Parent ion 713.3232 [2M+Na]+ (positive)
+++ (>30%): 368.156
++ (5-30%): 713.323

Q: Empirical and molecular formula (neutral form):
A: C16H22F3N3O2
Q: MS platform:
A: Bruker timsTOF Pro 2
Q: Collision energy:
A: 20/40/60 eV combined
Q: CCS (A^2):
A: 269.5
